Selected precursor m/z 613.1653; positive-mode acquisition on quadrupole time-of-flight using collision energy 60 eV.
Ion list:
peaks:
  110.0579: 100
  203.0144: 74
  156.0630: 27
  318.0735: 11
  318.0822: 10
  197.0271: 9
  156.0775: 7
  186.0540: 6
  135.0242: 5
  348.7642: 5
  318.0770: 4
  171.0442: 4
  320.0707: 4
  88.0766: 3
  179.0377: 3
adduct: [2M+Na]+
neutral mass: 295.0878
formula: C14H17NO4S
fragments: 318.0770 C14H17NNaO4S+, 186.0540 C11H8NO2+, 171.0442 C11H7O2+, 156.0630 C5H11NNaO3+, 110.0579 C4H9NNaO+
smiles: COCCN(CC(=O)O)C(=O)C1CSc2ccccc21
